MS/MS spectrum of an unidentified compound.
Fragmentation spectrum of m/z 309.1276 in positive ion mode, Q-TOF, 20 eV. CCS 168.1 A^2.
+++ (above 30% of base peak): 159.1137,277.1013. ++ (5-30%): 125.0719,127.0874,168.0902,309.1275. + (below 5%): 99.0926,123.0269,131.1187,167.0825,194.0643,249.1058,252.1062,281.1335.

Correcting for [M+H]+, the parent compound comes out at 309.1276 - 1.0073 = 308.1203 Da.
41 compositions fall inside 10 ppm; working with C15H20N2O3S (+2.8 ppm; RDBE 7).
Which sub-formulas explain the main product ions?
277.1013 C14H17N2O2S+, loss of methanol (CH4O)
252.1062 C13H18NO2S+, loss of C2H3NO
168.0902 C8H12N2O2+, loss of C7H9OS
159.1137 C7H15N2O2+, loss of C8H6OS
131.1187 C6H15N2O+, loss of C9H6O2S
127.0874 C6H11N2O+, loss of C9H10O2S
125.0719 C6H9N2O+, loss of C9H12O2S
123.0269 C7H7S+, loss of C8H14N2O3
Annotation: COCCN1CCN(C(=O)CSc2ccccc2)CC1=O, C15H20N2O3S
